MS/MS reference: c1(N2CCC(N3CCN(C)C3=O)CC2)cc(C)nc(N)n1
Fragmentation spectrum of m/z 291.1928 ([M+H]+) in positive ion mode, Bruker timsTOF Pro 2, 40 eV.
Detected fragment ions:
|mass|Abund|annotation|
|-----|-----|-----|
|108.056|6|C5H6N3+|
|137.083|100|C6H9N4+|
|139.087|17|C7H11N2O+|
|163.098|19|C8H11N4+|
|167.118|4|C9H15N2O+|
|174.102|3|C10H12N3+|
|191.130|42|C10H15N4+|
|291.193|7|C14H23N6O+|
CCS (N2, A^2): 172.8
